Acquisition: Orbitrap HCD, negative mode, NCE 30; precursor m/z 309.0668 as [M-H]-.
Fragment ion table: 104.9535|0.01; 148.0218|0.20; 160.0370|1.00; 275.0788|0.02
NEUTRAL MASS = 310.0752
FORMULA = C15H13F3N2S
SMILES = FC(F)(F)c1cccc(NC(=S)NCc2ccccc2)c1
